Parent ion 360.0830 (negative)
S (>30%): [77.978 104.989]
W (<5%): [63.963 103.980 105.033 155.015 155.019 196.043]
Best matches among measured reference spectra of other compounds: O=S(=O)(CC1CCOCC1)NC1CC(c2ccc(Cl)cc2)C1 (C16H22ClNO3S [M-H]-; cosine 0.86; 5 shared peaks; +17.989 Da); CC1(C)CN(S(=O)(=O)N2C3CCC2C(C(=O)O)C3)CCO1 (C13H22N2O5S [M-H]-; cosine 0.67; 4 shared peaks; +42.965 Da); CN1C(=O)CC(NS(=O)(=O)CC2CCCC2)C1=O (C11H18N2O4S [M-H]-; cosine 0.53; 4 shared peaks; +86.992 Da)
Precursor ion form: [M-H]-
Assigned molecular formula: C17H16FN3O3S
So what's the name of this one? N-{1-[3-(4-fluorophenyl)-1,2,4-oxadiazol-5-yl]ethyl}-1-phenylmethanesulfonamide
2D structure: CC(NS(=O)(=O)Cc1ccccc1)c1nc(-c2ccc(F)cc2)no1
Instrument: Bruker timsTOF Pro 2
CE: 60 eV
CCS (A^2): 183.3
